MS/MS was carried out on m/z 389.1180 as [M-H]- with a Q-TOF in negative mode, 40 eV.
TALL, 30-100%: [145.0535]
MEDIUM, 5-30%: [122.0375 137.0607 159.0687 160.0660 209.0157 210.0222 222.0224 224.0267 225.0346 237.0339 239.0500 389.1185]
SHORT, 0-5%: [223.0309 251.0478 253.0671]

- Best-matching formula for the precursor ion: C19H21N2O5S-
- Label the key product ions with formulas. 210.0222 C9H8NO3S-, 145.0535 C9H7NO-, 122.0375 C7H6O2-
- Which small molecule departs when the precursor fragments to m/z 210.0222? C10H13NO2
- Write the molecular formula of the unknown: C19H22N2O5S
- Hydrogen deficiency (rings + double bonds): 10
- Substructures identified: lactam, methoxy, sulfonamide, benzene ring
- Please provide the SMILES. COc1ccc(CCNS(=O)(=O)c2ccc3c(c2)CC(=O)N3C)cc1OC
- Putative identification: N-[2-(3,4-dimethoxyphenyl)ethyl]-1-methyl-2-oxo-2,3-dihydro-1H-indole-5-sulfonamide
